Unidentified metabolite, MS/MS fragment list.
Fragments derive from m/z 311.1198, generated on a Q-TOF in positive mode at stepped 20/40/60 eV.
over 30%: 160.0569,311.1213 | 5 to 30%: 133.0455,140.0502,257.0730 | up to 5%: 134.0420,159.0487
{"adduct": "[M+H]+", "formula": "C18H15FN2O2", "smiles": "C1=CCC2C(=O)N(Cc3cc(F)cc4cccnc34)C(=O)C2C1"}
